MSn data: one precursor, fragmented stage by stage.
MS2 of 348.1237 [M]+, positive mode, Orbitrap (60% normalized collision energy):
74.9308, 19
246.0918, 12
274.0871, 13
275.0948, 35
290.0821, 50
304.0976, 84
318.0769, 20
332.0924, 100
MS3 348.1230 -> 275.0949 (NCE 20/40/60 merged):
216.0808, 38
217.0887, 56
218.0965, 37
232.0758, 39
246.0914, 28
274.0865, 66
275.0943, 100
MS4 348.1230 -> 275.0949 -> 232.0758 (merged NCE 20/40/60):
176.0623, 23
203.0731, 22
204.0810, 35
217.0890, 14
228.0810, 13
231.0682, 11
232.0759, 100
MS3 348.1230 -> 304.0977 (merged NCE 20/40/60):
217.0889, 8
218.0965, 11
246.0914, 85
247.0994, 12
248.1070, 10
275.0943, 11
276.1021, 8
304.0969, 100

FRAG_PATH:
C21H18NO4+ -(C3H5O2)-> C18H13NO2+ -(C2H3O)-> C16H10NO+
C21H18NO4+ -(C2H4O)-> C19H14NO3+
Q: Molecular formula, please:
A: C21H18NO4+
Q: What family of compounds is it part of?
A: Benzoquinolines
Q: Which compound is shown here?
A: Nitidine
Q: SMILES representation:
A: COc1cc2c[n+](C)c3c4cc5c(cc4ccc3c2cc1OC)OCO5
Q: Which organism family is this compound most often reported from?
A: Rutaceae
